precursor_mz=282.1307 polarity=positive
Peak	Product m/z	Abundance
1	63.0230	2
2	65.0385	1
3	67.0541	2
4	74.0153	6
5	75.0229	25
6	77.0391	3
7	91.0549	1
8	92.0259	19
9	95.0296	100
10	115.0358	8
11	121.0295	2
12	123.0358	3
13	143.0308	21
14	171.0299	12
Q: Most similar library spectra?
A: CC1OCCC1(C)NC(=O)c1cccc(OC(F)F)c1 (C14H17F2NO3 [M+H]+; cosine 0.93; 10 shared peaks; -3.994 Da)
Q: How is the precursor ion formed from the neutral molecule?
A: [M+H-CH3OH]+
Q: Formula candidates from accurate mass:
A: C9H21F2N7OS (0.0 ppm), C11H25ClFN5S (-2.2 ppm), C16H21F2NO3 (+2.2 ppm), C14H21ClFN5 (+8.6 ppm); 28 CHNOPSFCl formulas within 10 ppm
Q: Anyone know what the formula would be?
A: C16H21F2NO3
Q: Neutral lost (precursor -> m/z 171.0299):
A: C5H13F2
Q: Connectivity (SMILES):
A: COC1(C)CCCN(C(=O)c2cccc(OC(F)F)c2)CC1
Q: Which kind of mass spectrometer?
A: Bruker timsTOF Pro 2
Q: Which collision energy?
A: 60 eV
Q: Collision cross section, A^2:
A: 161.1
